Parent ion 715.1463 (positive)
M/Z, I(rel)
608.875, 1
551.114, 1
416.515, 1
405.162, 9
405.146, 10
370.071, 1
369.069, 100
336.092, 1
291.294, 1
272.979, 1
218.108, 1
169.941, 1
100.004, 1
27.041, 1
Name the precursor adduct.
[2M+Na]+
Write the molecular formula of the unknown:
C17H15FN2O3S
Molecular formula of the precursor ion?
C34H30F2N4NaO6S2+
Instrument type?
Bruker timsTOF Pro 2
CE:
40 eV
CCS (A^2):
255.2
